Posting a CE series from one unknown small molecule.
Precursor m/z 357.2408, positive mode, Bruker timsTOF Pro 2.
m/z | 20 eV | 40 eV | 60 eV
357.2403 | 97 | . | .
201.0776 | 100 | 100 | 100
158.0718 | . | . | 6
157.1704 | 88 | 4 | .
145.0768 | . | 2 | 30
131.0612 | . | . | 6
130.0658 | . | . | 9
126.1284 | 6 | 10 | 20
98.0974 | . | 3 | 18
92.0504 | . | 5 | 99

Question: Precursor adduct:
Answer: [M+H]+
Question: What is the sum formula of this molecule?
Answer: C19H28N6O
Question: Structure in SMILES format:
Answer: Cc1ccnc(-n2nccc2NC(=O)N(C)CCC2CCCCN2C)c1
